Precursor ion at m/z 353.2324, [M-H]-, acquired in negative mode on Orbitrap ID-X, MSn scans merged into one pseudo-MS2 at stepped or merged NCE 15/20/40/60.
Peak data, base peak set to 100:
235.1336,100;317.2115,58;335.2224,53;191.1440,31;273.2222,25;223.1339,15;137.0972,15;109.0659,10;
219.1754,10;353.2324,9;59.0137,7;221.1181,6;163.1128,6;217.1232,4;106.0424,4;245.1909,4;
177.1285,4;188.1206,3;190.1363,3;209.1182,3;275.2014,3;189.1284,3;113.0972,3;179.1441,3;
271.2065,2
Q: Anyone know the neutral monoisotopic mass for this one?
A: 354.2406
Q: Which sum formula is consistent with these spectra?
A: C20H34O5
Q: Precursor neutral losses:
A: H2O (water) to 335.2224, H4O2 (two waters) to 317.2115
Q: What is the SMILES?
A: CCCCCC(O)C=CC1C(O)CC(=O)C1CCCCCCC(=O)O
Q: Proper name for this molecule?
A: alprostadil
